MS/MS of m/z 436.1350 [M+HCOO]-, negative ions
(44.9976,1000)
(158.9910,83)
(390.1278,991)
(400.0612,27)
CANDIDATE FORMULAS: C19H22FN3O3S (+0.5 ppm), C18H24ClF2NO4 (+1.5 ppm), C12H26ClN3O9 (+2.7 ppm), C10H23ClFN7O6 (-3.7 ppm), C15H21F3N5O2P (-4.3 ppm); 61 CHNOPSFCl formulas within 5 ppm
FORMULA: C19H22FN3O3S
FRAGMENTS: 390.1278 C19H21FN3O3S-
GROUPS: amide; sulfonamide; benzene ring; pyridine; piperidine; aryl fluoride
SMILES: O=C(CC1CCCCN1S(=O)(=O)c1ccc(F)cc1)NCc1cccnc1
INSTRUMENT: Orbitrap ID-X
COLLISION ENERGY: NCE 15%
